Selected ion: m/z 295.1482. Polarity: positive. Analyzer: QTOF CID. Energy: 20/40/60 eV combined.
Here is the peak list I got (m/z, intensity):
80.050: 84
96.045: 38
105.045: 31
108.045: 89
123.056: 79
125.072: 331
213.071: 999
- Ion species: [M+H]+
- What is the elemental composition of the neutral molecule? C15H22N2O2S
- SMILES: CSCC(=O)NCc1ccnc(OC2CCCCC2)c1
- Name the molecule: N-{[2-(cyclohexyloxy)pyridin-4-yl]methyl}-2-(methylsulfanyl)acetamide
